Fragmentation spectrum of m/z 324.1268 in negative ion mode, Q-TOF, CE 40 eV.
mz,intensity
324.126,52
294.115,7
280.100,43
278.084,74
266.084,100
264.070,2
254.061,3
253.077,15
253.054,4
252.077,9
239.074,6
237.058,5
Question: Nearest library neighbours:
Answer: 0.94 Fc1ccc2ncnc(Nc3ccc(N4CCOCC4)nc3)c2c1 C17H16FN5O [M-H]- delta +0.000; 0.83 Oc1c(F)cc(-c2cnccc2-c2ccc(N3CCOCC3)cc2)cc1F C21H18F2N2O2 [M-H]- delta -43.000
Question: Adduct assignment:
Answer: [M-H]-
Question: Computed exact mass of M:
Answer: 325.1339
Question: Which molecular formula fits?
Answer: C17H16FN5O
Question: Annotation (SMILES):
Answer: Fc1cccc2c(Nc3ccc(N4CCOCC4)nc3)ncnc12
